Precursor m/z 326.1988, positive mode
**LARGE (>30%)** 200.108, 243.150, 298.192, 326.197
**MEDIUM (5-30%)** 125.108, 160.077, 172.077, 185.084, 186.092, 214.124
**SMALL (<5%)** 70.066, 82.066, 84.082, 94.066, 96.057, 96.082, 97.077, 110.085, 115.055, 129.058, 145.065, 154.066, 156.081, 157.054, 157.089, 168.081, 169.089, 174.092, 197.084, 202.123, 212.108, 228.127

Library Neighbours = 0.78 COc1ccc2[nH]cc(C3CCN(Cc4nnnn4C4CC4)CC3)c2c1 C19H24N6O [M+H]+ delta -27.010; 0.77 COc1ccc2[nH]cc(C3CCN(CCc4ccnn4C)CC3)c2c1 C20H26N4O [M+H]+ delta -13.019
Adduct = [M+H]+
Candidate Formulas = C18H23N5O (+3.9 ppm), C13H23F4N5 (+7.9 ppm), C17H27NO5 (+8.0 ppm); 20 CHNOPSFCl formulas within 10 ppm
Formula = C18H23N5O
Precursor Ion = C18H24N5O+
Smiles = COc1ccc2[nH]cc(C3CCN(Cc4cnnn4C)CC3)c2c1
Name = 5-methoxy-3-{1-[(1-methyl-1H-1,2,3-triazol-5-yl)methyl]piperidin-4-yl}-1H-indole
Instrument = Bruker timsTOF Pro 2
Collision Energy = stepped 20/40/60 eV
Ccs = 179.9
